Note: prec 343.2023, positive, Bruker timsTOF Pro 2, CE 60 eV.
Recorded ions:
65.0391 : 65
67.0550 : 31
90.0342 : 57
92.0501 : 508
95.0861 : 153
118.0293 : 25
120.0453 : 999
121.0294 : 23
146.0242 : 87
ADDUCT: [M+H]+
NEUTRAL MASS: 342.1943
PRECURSOR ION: C20H27N2O3+
FRAGMENTS: 146.0242 C8H4NO2+, 120.0453 C7H6NO+, 95.0861 C7H11+, 92.0501 C6H6N+, 65.0391 C5H5+
FORMULA: C20H26N2O3
RDBE: 9
GROUPS: amide; benzene ring
SMILES: C1C=C(CC(=O)Nc2ccc(C(=O)NC3CCOCC3)cc2)CCC1
